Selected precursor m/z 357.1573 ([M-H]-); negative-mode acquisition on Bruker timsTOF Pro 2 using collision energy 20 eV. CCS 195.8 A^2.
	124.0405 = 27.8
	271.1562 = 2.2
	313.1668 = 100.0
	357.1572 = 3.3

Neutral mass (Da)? 358.1641. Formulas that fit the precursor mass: C18H22N4O4 (+1.3 ppm), C12H31N4O2PS2 (+5.5 ppm), C18H25ClF2N2O (+6.2 ppm), C10H23FN6O7 (+9.4 ppm); 67 CHNOPSFCl formulas within 10 ppm. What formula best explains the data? C18H22N4O4. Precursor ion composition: C18H21N4O4-. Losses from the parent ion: CO2 (carbon dioxide) to 313.1668. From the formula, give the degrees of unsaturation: 10. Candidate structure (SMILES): Cc1cc(N2CCC(N(C)C(=O)c3ccc(C(=O)O)o3)CC2)nc(C)n1. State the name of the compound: 5-{[1-(2,6-dimethylpyrimidin-4-yl)piperidin-4-yl](methyl)carbamoyl}furan-2-carboxylic acid.
